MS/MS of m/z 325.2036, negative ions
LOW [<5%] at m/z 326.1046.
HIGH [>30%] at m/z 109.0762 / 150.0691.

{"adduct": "[M-H]-", "neutral_mass": "326.2107", "formula": "C19H26N4O", "rdbe": "9", "smiles": "CC(C)c1[nH]ncc1C(=O)NCC(C)N1CCc2ccccc2C1", "instrument": "Bruker timsTOF Pro 2", "collision_energy": "40 eV", "ccs": "199.1"}
